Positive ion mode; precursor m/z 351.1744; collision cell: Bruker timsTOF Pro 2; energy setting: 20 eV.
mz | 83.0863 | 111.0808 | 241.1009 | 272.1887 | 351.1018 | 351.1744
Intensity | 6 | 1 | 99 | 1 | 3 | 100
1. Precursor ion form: [M+H]+
2. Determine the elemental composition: C18H26N2O3S
3. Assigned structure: CS(=O)(=O)c1ccccc1NC1CCN(C(=O)C2CCCCC2)C1
